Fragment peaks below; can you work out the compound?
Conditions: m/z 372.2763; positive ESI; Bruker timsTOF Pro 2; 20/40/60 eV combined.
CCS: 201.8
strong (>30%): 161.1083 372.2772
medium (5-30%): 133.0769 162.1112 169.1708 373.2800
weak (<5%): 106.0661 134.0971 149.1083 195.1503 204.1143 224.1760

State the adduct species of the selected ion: [M+H]+. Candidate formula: C21H33N5O. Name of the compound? 3-[1-(cyclopentylmethyl)pyrrolidin-3-yl]-1-{[6-(pyrrolidin-1-yl)pyridin-3-yl]methyl}urea. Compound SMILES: c1cc(CNC(=O)NC2CCN(CC3CCCC3)C2)cnc1N1CCCC1.
